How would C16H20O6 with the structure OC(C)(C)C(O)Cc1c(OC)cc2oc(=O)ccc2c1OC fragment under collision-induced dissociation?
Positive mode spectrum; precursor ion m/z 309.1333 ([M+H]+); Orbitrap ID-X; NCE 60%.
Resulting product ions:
mass/charge RA annotation
177.055 29 C10H9O3+
191.070 32 C11H11O3+
193.049 26 C10H9O4+
205.050 100 C11H9O4+
219.066 36 C12H11O4+
235.060 45 C12H11O5+
